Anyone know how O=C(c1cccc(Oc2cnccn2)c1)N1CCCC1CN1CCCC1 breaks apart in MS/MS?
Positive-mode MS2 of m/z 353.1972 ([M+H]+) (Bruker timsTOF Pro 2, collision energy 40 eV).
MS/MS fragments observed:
(171.0560 0.17) "C10H7N2O+"
(199.0511 0.57) "C11H7N2O2+"
(254.1299 0.04) "C15H16N3O+"
(282.1251 1.00) "C16H16N3O2+"
